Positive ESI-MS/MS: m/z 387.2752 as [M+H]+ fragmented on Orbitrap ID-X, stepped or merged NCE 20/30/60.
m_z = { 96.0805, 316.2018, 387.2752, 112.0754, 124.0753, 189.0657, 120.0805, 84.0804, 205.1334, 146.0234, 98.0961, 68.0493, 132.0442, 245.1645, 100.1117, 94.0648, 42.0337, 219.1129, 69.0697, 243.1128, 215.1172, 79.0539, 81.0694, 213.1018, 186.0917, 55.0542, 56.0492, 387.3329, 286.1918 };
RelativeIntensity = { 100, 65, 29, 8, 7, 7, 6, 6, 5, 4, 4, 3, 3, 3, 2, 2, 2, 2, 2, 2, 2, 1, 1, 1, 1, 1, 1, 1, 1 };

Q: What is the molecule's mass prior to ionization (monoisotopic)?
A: 386.2682
Q: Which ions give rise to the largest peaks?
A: 316.2018 C18H26N3O2+; 112.0754 C6H10NO+; 96.0805 C6H10N+
Q: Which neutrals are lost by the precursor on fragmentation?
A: C4H9N (pyrrolidine) to 316.2018
Q: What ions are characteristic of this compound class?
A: 84.0804 = tetrahydropyridinium (piperidine type)
Q: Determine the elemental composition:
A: C22H34N4O2
Q: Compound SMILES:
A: CCN(CC)C(=O)c1cccc(NC(=O)CN2CCCC(N3CCCC3)C2)c1
